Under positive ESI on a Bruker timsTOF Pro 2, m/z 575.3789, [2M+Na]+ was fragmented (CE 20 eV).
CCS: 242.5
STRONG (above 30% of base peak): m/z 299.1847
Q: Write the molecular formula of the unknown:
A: C15H24N4O
Q: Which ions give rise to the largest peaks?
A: 299.1847 C15H24N4NaO+
